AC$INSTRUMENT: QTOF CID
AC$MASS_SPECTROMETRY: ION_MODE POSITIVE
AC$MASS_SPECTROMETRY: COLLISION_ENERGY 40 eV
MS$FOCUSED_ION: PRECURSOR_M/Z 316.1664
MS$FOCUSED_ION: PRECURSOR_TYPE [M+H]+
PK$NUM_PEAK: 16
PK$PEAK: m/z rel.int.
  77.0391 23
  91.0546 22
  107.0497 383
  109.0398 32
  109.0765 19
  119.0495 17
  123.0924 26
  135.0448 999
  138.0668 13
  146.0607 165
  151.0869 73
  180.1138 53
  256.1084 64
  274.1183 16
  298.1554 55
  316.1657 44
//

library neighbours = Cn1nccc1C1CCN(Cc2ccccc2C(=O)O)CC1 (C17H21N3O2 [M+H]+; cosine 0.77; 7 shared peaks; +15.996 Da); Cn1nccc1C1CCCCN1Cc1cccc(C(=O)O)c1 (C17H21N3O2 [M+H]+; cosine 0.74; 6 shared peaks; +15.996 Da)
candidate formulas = C12H24F3N3OS (-0.3 ppm), C10H21N9OS (+0.5 ppm), C17H21N3O3 (+2.6 ppm), C9H26ClN7OS (-5.3 ppm), C10H18FN9O2 (+7.5 ppm); 33 CHNOPSFCl formulas within 10 ppm
formula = C17H21N3O3
neutral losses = H2O (water) to 298.1554
rdbe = 9
smiles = CC(C)c1cc(C(=O)N(C)Cc2ccc(C(=O)O)cc2)n(C)n1
name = 4-({N-methyl-1-[1-methyl-3-(propan-2-yl)-1H-pyrazol-5-yl]formamido}methyl)benzoic acid
